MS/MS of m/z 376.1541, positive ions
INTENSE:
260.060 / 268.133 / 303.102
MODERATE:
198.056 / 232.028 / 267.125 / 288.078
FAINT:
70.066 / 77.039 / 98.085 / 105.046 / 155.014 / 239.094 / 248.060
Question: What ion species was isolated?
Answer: [M+H]+
Question: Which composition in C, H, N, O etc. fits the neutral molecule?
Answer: C18H22ClN5O2
Question: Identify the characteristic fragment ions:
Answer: 77.039 = phenyl
Question: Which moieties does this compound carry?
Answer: amide; tertiary amine; benzene ring; piperazine; aryl chloride
Question: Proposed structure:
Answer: CCNC(=O)CN1CCN(c2cnn(-c3ccccc3)c(=O)c2Cl)CC1
Question: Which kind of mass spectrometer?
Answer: Bruker timsTOF Pro 2
Question: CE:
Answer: 40 eV
Question: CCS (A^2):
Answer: 200.7
